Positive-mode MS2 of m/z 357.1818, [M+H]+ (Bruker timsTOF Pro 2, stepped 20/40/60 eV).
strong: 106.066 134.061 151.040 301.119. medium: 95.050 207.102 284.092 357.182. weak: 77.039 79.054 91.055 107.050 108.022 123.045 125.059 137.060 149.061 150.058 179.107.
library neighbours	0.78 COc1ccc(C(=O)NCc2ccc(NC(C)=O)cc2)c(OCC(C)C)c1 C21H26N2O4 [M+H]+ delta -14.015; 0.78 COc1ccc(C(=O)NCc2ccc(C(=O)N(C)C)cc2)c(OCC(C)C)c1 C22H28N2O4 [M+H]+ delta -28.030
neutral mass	356.1736
candidate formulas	C20H24N2O4 (+2.6 ppm), C18H26F2N2OS (+3.2 ppm), C14H29ClN2O6 (+8.7 ppm), C10H28N8O2S2 (-8.8 ppm); 57 CHNOPSFCl formulas within 10 ppm
formula	C20H24N2O4
fragments	301.119 C16H17N2O4+, 284.092 C16H14NO4+, 207.102 C12H15O3+, 151.040 C8H7O3+, 134.061 C8H8NO+, 106.066 C7H8N+, 95.050 C6H7O+, 77.039 C6H5+
diagnostic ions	77.039 = phenyl
smiles	c1(OCC(C)C)cc(OC)ccc1C(=O)NCc1ccc(C(N)=O)cc1
